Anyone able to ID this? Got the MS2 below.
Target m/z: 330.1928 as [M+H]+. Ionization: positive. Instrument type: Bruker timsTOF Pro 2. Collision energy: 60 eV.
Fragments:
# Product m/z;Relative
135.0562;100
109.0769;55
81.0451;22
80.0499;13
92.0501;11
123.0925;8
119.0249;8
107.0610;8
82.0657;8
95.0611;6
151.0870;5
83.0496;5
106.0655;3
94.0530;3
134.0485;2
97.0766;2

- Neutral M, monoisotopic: 329.1852
- Base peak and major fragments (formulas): 135.0562 C7H7N2O+, 123.0925 C7H11N2+, 119.0249 C6H3N2O+, 109.0769 C6H9N2+, 107.0610 C6H7N2+, 92.0501 C6H6N+, 81.0451 C4H5N2+, 80.0499 C5H6N+
- Give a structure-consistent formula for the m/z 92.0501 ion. C6H6N+
- Elemental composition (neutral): C17H23N5O2
- Count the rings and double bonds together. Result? 9
- Structural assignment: CCn1cc(C2OCCCC2NC(=O)Nc2cncc(C)c2)cn1
- Identity: 3-[(2R,3S)-2-(1-ethyl-1H-pyrazol-4-yl)oxan-3-yl]-1-(5-methylpyridin-3-yl)urea
